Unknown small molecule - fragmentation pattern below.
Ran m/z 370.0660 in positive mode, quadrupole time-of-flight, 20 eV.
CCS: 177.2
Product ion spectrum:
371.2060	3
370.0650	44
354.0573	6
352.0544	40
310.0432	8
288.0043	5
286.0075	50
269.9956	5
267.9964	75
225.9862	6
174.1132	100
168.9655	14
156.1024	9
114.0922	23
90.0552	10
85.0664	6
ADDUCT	[M+H]+
FRAGMENTS	352.0544 C16H19BrNO3+; 286.0075 C11H13BrNO3+; 267.9964 C11H11BrNO2+; 174.1132 C8H16NO3+; 114.0922 C6H12NO+
FORMULA	C16H20BrNO4
SMILES	OC(=O)CCN(C(=O)Cc1cccc(Br)c1)C1CCOCC1
